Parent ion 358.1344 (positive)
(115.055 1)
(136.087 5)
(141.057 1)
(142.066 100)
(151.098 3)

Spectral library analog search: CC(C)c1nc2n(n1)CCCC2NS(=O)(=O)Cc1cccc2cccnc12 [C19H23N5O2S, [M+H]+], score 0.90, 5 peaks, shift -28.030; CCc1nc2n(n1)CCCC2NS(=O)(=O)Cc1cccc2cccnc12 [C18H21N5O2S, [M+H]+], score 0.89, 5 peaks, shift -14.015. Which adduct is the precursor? [M+H]+. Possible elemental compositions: C17H19N5O2S (+3.3 ppm), C13H19N5O7 (-3.7 ppm), C10H24N5O5PS (+9.9 ppm); 76 CHNOPSFCl formulas within 10 ppm. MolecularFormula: C17H19N5O2S. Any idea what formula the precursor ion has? C17H20N5O2S+. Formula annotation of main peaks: 142.066 C10H8N+, 136.087 C7H10N3+. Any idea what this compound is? N-{2-methyl-5H,6H,7H,8H-[1,2,4]triazolo[1,5-a]pyridin-8-yl}-1-(quinolin-8-yl)methanesulfonamide. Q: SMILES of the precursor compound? Cc1nc2n(n1)CCCC2NS(=O)(=O)Cc1cccc2cccnc12. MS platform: Bruker timsTOF Pro 2. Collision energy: 40 eV. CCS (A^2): 176.7.
